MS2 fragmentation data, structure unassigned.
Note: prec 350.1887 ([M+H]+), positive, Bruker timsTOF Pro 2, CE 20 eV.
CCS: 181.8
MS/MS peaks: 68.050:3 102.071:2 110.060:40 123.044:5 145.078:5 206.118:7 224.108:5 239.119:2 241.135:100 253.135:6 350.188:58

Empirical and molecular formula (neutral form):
C18H24FN3O3
Which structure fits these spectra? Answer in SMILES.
C1C(F)CN(Cc2c(C)noc2C)C1CNC(=O)c1cc(C)oc1C
